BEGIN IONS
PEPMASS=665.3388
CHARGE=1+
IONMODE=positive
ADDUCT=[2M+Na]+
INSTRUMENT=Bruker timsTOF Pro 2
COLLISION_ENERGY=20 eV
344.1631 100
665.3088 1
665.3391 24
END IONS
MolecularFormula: C18H24FNO3. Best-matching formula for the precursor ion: C36H48F2N2NaO6+. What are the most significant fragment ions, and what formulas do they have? 344.1631 C18H24FNNaO3+.
